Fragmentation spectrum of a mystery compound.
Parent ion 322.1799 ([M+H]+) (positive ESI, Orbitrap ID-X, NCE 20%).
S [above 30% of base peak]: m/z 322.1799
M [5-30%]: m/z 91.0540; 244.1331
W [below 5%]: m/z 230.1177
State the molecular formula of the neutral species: C21H23NO2
SMILES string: COc1ccc2c(c1)C(=O)N(Cc1ccccc1)C1CCCCC21
